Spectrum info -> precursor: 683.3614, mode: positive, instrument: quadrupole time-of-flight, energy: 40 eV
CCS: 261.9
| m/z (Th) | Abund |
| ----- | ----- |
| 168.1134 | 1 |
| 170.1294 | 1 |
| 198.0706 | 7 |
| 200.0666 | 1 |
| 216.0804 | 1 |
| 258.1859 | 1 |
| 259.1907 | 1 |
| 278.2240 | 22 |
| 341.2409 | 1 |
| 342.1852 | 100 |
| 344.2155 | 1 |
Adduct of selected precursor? [2M+H]+. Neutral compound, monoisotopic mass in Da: 341.1773. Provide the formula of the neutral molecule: C16H27N3O3S. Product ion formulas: 198.0706 C8H12N3OS+. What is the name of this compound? 1-[1-({bicyclo[2.2.1]heptan-1-yl}methanesulfonyl)piperidin-3-yl]imidazolidin-2-one. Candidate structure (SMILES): C1CC2CCC1(CS(=O)(=O)N1CCCC(N3CCNC3=O)C1)C2.
